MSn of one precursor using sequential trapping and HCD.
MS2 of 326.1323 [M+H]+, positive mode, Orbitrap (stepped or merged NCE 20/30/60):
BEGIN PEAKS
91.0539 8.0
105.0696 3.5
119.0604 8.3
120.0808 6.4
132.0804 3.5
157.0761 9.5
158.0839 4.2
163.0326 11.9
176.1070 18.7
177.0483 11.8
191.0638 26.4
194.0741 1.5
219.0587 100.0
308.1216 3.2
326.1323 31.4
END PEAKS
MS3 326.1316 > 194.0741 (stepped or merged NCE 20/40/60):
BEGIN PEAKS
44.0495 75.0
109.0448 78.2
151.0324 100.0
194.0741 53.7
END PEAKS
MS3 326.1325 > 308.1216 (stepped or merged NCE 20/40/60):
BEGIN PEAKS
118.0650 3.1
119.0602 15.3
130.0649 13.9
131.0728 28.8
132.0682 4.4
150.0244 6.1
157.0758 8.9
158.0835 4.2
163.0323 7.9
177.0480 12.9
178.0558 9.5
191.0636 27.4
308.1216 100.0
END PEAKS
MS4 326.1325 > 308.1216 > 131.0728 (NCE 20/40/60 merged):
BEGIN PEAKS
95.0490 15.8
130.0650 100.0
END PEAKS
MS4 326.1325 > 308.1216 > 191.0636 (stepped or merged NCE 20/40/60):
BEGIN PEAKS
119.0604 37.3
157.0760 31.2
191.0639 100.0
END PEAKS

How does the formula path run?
C18H20N3OS+ -(C9H8O)-> C9H12N3S+
C18H20N3OS+ -(H2O)-> C18H18N3S+ -(C9H9N2S)-> C9H9N+
C18H20N3OS+ -(H2O)-> C18H18N3S+ -(C8H7N)-> C10H11N2S+
Chemical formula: C18H19N3OS. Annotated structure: CCn1c(SCC(=O)Nc2ccc(C)cc2)nc2ccccc21.
